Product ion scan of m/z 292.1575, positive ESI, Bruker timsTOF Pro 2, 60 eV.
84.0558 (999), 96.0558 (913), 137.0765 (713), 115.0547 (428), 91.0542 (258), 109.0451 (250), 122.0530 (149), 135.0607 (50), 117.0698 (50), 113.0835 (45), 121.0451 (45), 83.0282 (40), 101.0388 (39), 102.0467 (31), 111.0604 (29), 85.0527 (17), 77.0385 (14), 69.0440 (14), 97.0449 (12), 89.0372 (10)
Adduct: [M+H]+
Neutral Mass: 291.1495
Formula: C14H18FN5O
Diagnostic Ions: 109.0451 = fluorobenzyl; 91.0542 = benzyl/tropylium
Groups: urea, benzene ring, aryl fluoride
Name: 1-[(4-fluoro-3,5-dimethylphenyl)methyl]-3-[(1-methyl-1H-1,2,4-triazol-5-yl)methyl]urea
Smiles: Cc1cc(CNC(=O)NCc2ncnn2C)cc(C)c1F
